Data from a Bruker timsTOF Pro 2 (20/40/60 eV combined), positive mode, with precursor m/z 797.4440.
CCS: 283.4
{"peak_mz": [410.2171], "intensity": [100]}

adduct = [2M+Na]+
formula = C20H29N5O3
